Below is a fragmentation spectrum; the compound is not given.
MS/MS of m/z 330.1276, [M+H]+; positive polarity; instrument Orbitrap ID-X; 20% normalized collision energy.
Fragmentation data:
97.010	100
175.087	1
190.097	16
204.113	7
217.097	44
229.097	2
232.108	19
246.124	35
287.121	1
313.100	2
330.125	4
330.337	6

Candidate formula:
C17H19N3O2S
Annotation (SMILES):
CC(=O)N1CCc2ccc(NC(=O)NCc3cccs3)cc2C1
